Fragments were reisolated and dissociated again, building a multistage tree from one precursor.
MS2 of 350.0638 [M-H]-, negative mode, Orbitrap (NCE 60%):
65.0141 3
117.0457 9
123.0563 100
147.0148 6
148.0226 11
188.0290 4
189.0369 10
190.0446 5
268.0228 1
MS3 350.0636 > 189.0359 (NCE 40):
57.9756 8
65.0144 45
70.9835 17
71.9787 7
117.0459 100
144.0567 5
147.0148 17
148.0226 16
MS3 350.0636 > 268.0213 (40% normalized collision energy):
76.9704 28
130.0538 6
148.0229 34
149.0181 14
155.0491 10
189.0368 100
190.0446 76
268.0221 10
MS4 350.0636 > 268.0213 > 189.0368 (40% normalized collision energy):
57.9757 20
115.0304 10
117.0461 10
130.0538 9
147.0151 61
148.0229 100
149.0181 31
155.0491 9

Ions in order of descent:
C15H16N3O3S2- -(C5H6O)-> C10H10N3O2S2- -(CH3O2S)-> C9H7N3S-
Question: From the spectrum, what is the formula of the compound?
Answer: C15H17N3O3S2
Question: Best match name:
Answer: N-[4-(4-methanesulfonamidophenyl)-1,3-thiazol-2-yl]pent-4-enamide
Question: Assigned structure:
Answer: C=CCCC(=O)Nc1nc(-c2ccc(NS(C)(=O)=O)cc2)cs1
